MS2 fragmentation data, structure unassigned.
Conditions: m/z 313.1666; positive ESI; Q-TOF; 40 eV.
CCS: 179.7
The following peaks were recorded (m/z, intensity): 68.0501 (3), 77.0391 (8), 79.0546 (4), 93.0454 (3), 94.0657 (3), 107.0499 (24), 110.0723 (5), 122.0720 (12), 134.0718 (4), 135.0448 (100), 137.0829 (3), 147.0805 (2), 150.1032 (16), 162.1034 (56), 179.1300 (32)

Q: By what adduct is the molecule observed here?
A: [M+H]+
Q: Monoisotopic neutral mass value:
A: 312.1586
Q: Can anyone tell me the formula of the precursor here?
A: C17H21N4O2+
Q: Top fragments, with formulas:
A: 179.1300 C9H15N4+; 162.1034 C9H12N3+; 150.1032 C8H12N3+; 135.0448 C8H7O2+; 107.0499 C7H7O+
Q: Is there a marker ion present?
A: 77.0391 = phenyl
Q: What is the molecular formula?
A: C17H20N4O2
Q: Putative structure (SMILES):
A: Cc1cc(O)ccc1C(=O)NCc1nnc(C2CC2)n1C1CC1
Q: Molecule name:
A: N-[(4,5-dicyclopropyl-4H-1,2,4-triazol-3-yl)methyl]-4-hydroxy-2-methylbenzamide
